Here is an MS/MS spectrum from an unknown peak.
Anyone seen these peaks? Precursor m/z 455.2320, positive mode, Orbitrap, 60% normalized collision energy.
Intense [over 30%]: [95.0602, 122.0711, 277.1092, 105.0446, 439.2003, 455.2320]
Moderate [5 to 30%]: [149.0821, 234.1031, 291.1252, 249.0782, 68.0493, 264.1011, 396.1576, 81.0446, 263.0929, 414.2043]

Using [M+H]+, the arithmetic 455.2320 - 1.0073 gives 454.2247 Da for M.
Neutral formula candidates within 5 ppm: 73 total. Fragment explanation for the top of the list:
C24H31ClN6O -0.1 ppm, 100%
C23H31N6O2P +0.2 ppm, 100%
C25H26N8O +3.9 ppm, 100%
Coverage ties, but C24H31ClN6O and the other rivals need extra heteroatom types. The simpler C25H26N8O is right (+3.9 ppm; RDBE 17).
Interpreting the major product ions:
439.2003 C24H23N8O+, loss of CH4
396.1576 C22H18N7O+, loss of C3H9N
291.1252 C17H15N4O+, loss of C8H12N4
277.1092 C16H13N4O+, loss of C9H14N4
149.0821 C7H9N4+, loss of C18H18N4O
Cleaved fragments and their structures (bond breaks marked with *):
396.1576 *C(=O)c1ccc(-n2nc(*)c3c(-n4cnc(-c5cnn(C)c5)c4)ccnc32)c(CC)c1
277.1092 *c1cc(C(N)=O)ccc1-n1nc(C(C)C)c2c(*)ccnc21
149.0821 *n1cnc(-c2cnn(C)c2)c1
Structure: n1cn(-c2ccnc3c2c(C(C)C)nn3-c2ccc(C(N)=O)cc2CC)cc1-c1cnn(C)c1 (C25H26N8O).
